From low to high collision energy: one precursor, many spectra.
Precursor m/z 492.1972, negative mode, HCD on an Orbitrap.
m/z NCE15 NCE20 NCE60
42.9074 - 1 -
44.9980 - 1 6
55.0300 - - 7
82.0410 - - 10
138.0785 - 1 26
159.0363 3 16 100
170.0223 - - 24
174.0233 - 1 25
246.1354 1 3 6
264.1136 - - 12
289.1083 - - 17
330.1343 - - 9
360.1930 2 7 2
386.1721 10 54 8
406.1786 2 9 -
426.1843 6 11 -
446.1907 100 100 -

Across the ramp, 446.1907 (C21H23F3N7O-) is the base peak at the low end and 159.0363 (C9H4FN2-) at the high end.
Adduct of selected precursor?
[M+HCOO]-
Annotated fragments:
446.1907 C21H23F3N7O-; 426.1843 C21H22F2N7O-; 386.1721 C21H20N7O-; 170.0223 C8H3F3N-; 159.0363 C9H4FN2-; 138.0785 C5H8N5-
Which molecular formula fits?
C21H24F3N7O
Predicted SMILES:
CNc1nc(C)nc(NC2CCCC(C(=O)NCc3ccc(C#N)cc3C(F)(F)F)C2)n1
